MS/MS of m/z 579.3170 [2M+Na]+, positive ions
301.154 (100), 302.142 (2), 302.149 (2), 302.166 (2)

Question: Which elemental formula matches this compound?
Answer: C15H22N2O3
Question: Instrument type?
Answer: Bruker timsTOF Pro 2
Question: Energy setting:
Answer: 40 eV
Question: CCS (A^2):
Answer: 245.5
